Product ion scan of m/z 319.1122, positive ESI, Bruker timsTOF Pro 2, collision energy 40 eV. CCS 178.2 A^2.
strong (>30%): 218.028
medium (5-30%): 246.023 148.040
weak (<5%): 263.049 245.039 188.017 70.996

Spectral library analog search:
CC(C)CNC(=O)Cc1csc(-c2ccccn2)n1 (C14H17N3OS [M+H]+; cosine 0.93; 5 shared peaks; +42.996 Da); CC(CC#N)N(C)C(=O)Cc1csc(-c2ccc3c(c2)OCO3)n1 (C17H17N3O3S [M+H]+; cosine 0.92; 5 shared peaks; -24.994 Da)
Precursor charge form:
[M+H]+
Possible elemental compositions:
C13H16F6O2 (-1.7 ppm), C14H23O4PS (-1.7 ppm), C8H20ClFN6O2S (+2.6 ppm), C16H18N2O3S (+3.5 ppm); 65 CHNOPSFCl formulas within 10 ppm
Which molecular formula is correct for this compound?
C16H18N2O3S
Assign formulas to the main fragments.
246.023 C12H8NO3S+; 218.028 C11H8NO2S+
Product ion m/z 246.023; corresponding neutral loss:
C4H11N
Annotated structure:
C(C(=O)NC(C)(C)C)c1csc(-c2ccc3c(c2)OCO3)n1
